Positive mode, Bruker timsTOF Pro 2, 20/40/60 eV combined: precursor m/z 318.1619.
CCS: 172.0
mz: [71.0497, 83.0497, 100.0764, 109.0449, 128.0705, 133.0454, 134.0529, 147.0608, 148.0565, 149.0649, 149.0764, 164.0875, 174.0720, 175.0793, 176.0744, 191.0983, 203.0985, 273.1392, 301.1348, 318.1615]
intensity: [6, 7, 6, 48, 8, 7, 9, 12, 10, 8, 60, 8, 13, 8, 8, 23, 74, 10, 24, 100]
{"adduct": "[M+H]+", "formula": "C17H20FN3O2", "fragments": "301.1348 C17H18FN2O2+; 203.0985 C12H12FN2+; 191.0983 C11H12FN2+; 149.0764 C10H10F+; 109.0449 C7H6F+", "rdbe": "9", "smiles": "Cc1ccc(F)cc1C1(c2noc(C3OCCC3CN)n2)CC1"}
